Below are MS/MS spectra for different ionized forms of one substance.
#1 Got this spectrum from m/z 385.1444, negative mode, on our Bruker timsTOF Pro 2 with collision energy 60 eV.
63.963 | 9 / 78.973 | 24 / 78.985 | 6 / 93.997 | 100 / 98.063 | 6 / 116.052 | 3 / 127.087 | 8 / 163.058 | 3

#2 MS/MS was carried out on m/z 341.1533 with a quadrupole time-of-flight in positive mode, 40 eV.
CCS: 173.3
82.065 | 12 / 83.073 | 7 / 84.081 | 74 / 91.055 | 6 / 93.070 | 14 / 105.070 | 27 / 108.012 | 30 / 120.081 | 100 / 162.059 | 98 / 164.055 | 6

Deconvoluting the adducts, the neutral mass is 340.1462 from 385.1444 as [M+HCOO]-, 340.1460 from 341.1533 as [M+H]+.
{"formula": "C16H24N2O4S", "fragments": "from the [M+H]+ precursor, 162.059 C6H12NO2S+; 120.081 C8H10N+; 108.012 C2H6NO2S+; 105.070 C8H9+; 84.081 C5H10N+", "smiles": "COCc1ccccc1CNC(=O)C1CCN(S(C)(=O)=O)CC1", "name": "1-methanesulfonyl-N-{[2-(methoxymethyl)phenyl]methyl}piperidine-4-carboxamide"}
